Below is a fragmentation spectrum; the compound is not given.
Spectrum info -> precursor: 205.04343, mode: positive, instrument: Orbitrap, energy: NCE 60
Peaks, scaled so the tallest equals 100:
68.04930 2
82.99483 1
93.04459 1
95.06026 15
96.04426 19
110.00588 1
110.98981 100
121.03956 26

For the [M+H]+ case the neutral comes to 205.04343 - 1.0073 = 204.0362 Da.
8 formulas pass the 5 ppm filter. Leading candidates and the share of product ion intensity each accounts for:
C10H8N2OS +2.1 ppm, 100%
C7H9FN2O2S -3.5 ppm, 100%
C5H3F3N6 -4.8 ppm, 1%
Candidate C10H8N2OS preferred (+2.1 ppm, RDBE 8); candidates such as C7H9FN2O2S achieve the same coverage only with more heteroatom kinds.
My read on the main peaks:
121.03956 C6H5N2O+, loss of C4H4S
110.98981 C5H3OS+, loss of C5H6N2
95.06026 C5H7N2+, loss of C5H2OS
Correct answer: O=C(Nc1cccnc1)c1cccs1 with formula C10H8N2OS
